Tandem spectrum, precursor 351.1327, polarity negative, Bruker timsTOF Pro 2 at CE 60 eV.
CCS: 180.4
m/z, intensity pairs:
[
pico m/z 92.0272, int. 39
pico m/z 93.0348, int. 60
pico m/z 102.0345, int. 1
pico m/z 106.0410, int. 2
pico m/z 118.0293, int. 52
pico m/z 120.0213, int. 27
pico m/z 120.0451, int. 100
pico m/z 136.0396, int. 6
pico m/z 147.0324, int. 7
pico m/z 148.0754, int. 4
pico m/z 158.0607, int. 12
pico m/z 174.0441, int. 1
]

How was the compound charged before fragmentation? [M-H]-
Identify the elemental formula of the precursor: C20H19N2O4-
What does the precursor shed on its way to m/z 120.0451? C13H13NO3
Deduce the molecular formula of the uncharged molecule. C20H20N2O4
What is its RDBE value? 12
Identify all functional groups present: amide, lactam, benzene ring
Identify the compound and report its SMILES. O=C(CN1C(=O)CCOc2ccccc21)NC1CCOc2ccccc21
What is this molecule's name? N-(3,4-dihydro-2H-1-benzopyran-4-yl)-2-(4-oxo-2,3,4,5-tetrahydro-1,5-benzoxazepin-5-yl)acetamide
